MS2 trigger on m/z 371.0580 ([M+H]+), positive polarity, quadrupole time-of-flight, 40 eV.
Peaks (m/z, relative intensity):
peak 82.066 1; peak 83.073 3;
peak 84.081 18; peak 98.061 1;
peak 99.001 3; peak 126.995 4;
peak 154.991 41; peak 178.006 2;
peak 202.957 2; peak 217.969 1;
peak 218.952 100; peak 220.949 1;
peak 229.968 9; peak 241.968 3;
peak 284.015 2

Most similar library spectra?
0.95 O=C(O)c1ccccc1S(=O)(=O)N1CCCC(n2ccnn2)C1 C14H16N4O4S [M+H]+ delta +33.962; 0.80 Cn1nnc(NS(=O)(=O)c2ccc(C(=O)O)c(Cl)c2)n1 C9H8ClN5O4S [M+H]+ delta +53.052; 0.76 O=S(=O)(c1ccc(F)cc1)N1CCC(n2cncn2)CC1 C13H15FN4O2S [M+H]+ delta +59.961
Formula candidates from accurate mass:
C14H15ClN4O4S (+1.3 ppm), C13H17Cl2FN2O5 (+2.3 ppm), C16H11FN6S2 (+9.9 ppm); 179 CHNOPSFCl formulas within 10 ppm
Identify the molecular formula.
C14H15ClN4O4S
Give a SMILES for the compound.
O=C(O)c1ccc(Cl)cc1S(=O)(=O)N1CCCC(n2ccnn2)C1
